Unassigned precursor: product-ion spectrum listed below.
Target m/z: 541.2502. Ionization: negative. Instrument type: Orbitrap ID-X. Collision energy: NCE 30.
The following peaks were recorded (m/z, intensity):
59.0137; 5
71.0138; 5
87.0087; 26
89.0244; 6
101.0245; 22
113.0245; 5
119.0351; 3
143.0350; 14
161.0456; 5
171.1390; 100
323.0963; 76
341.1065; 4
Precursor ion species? [M+HCOO]-
Monoisotopic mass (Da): 496.2520
Ion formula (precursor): C23H41O14-
Annotate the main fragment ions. 171.1390 C10H19O2-; 161.0456 C6H9O5-; 143.0350 C6H7O4-; 113.0245 C5H5O3-; 101.0245 C4H5O3-; 89.0244 C3H5O3-; 87.0087 C3H3O3-; 59.0137 C2H3O2-
m/z 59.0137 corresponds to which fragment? C2H3O2-
Loss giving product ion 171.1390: C13H22O12
Diagnostic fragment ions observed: 171.1390 = fatty acyl carboxylate 10:0, 113.0245 = hexuronic-acid or hexose ring fragment, 59.0137 = acetate or sugar cross-ring ion
Best-fit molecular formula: C22H40O12
What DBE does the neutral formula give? 3
Chemical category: Lipids and lipid-like molecules / Saccharolipids
Does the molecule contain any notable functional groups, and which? ester, alcohol, glycoside
Q: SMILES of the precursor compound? CC(C)CCCCCCC(=O)OCC1OC(OC2OC(CO)C(O)C(O)C2O)C(O)C(O)C1O
